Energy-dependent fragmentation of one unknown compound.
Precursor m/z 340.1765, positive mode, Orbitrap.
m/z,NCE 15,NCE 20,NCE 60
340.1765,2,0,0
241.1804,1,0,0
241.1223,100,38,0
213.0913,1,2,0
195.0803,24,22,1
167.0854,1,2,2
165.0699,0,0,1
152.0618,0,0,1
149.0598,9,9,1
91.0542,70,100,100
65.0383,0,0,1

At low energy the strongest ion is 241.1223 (C16H17O2+), but at high energy 91.0542 (C7H7+) outgrows it.
{"adduct": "[M+H]+", "fragments": "241.1223 C16H17O2+; 195.0803 C14H11O+; 91.0542 C7H7+", "formula": "C18H21N5O2", "smiles": "CCOc1cc(CNc2nnnn2C)ccc1OCc1ccccc1"}
